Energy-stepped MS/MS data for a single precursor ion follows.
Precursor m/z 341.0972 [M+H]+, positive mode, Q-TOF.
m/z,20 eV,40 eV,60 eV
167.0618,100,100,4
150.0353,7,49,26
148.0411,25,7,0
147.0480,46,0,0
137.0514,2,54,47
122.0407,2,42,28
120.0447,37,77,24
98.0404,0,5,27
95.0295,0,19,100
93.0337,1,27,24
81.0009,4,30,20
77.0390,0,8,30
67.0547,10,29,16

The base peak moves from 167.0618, C8H8FN2O+, at the lowest energy to 95.0295, C6H4F+, at the highest.
What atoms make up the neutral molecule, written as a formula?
C15H17FN2O4S
Please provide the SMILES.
CS(=O)(=O)CC1(Cc2nc(COc3ccccc3F)no2)CC1
